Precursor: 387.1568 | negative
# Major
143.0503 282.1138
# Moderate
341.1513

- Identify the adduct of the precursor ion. [M+HCOO]-
- Possible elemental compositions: C19H22N2O4 (+1.9 ppm), C22H21F3 (-2.7 ppm), C9H21ClF2N10 (-6.2 ppm), C14H28FO6P (-6.3 ppm), C24H22O2 (-9.9 ppm); 56 CHNOPSFCl formulas within 10 ppm
- what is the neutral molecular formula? C19H22N2O4
- Major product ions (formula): 341.1513 C19H21N2O4-; 282.1138 C17H16NO3-; 143.0503 C10H7O-
- Which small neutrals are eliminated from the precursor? CH2O2 (formic acid from the adduct) to 341.1513
- Groups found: amide, alcohol, benzene ring, piperidine
- Structure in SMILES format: NC(=O)CC1(O)CCCN(C(=O)COc2cccc3ccccc23)C1
- Instrument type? Bruker timsTOF Pro 2
- Which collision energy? stepped 20/40/60 eV
- CCS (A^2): 192.8
